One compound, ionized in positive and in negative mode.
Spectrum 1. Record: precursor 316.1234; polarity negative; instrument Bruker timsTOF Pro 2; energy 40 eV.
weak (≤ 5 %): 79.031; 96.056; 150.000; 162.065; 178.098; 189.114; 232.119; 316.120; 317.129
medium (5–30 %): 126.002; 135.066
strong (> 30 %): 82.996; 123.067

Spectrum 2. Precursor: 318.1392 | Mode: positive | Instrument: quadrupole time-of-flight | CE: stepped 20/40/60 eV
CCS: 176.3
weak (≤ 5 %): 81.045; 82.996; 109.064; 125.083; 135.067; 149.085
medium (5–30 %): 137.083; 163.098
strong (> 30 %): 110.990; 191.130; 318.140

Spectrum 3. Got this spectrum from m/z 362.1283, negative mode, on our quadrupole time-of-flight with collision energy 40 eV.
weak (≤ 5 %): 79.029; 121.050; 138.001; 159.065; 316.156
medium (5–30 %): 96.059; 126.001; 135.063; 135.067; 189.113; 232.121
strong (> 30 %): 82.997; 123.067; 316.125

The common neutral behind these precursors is 317.1307 from 316.1234 as [M-H]-; 317.1319 from 318.1392 as [M+H]+; 317.1301 from 362.1283 as [M+HCOO]-.
{"formula": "C15H19N5OS", "fragments": "from the [M+HCOO]- precursor, 316.125 C15H18N5OS-; 232.121 C11H14N5O-; 126.001 C5H4NOS-; 123.067 C5H7N4-; 82.997 C4H3S-", "smiles": "CNc1cc(N2CCCC2CNC(=O)c2ccsc2)ncn1"}
